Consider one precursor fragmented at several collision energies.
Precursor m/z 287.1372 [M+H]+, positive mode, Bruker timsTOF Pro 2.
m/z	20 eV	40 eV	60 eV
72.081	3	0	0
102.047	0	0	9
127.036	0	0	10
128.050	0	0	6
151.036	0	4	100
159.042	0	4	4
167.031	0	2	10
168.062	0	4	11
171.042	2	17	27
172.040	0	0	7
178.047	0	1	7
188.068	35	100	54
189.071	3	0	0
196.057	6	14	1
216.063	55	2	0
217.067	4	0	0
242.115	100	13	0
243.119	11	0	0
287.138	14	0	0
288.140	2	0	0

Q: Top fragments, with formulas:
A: 242.115 C13H15F3N+; 216.063 C10H9F3NO+; 196.057 C10H8F2NO+; 188.068 C9H9F3N+; 171.042 C9H6F3+; 168.062 C9H8F2N+
Q: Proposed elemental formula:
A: C14H17F3N2O
Q: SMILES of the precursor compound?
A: C=C(C)CNC(C)(C(N)=O)c1cccc(C(F)(F)F)c1
